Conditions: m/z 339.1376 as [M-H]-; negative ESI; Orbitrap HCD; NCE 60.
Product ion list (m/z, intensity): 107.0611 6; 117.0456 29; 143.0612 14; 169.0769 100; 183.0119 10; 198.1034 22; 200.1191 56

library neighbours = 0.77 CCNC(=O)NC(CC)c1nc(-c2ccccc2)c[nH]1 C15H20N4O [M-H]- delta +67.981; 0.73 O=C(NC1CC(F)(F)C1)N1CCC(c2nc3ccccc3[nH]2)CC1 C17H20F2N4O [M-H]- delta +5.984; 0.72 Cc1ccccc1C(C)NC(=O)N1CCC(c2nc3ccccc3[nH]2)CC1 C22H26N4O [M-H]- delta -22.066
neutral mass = 340.1455
candidate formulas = C19H21ClN4 (-1.8 ppm), C18H25ClO4 (+2.2 ppm), C16H21F5O2 (-3.8 ppm), C15H22FN4O2P (-4.6 ppm); 31 CHNOPSFCl formulas within 5 ppm
formula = C19H21ClN4
precursor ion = C19H20ClN4-
fragments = 200.1191 C12H14N3-; 198.1034 C12H12N3-; 169.0769 C11H9N2-; 143.0612 C9H7N2-; 117.0456 C7H5N2-
groups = secondary amine, aniline nitrogen, benzene ring, piperidine, aryl chloride
name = Liproxstatin-1
smiles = Clc1cccc(CN=C2Nc3ccccc3NC23CCNCC3)c1
